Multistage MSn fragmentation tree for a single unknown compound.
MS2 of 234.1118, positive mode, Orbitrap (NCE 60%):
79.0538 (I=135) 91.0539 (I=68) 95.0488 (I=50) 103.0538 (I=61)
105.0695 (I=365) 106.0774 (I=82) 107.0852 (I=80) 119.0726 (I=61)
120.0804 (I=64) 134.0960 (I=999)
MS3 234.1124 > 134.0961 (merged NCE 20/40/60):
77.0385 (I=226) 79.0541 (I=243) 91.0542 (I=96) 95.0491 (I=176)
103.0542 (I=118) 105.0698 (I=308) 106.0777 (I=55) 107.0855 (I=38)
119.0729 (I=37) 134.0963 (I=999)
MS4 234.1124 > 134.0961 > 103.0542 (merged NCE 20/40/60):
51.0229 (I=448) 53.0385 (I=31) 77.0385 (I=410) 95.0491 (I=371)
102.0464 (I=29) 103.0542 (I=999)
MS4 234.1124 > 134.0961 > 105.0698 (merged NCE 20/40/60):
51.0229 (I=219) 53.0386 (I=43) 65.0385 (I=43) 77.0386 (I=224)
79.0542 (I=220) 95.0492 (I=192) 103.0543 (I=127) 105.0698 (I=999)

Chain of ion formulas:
C13H16NO3+ -(C4H4O3)-> C9H12N+ -(CH5N)-> C8H7+
C13H16NO3+ -(C4H4O3)-> C9H12N+ -(CH3N)-> C8H9+
Ionization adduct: [M+H]+. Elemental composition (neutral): C13H15NO3. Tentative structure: Cc1cccc(N2CC(C(=O)O)CC2=O)c1C.
